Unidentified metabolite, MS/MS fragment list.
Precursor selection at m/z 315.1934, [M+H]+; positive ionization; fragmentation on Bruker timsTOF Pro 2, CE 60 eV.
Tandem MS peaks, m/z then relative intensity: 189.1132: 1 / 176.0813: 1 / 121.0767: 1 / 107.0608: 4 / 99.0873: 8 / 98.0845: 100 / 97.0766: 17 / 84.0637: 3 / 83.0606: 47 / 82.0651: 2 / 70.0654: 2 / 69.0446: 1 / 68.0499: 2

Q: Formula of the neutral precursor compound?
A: C16H22N6O
Q: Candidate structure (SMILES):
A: Cc1cc(C(=O)N2CCN(C)C(c3nccn3C)C2)nc(C)n1
